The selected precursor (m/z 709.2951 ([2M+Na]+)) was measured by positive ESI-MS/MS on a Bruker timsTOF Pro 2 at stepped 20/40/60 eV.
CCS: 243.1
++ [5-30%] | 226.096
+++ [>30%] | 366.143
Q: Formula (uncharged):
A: C18H21N3O4
Q: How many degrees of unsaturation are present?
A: 10
Q: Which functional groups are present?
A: carboxylic acid; amide; methoxy; benzene ring; pyrazole
Q: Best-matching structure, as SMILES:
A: COc1ccc(-n2ccc(CNC(=O)C3CCC(C(=O)O)C3)n2)cc1
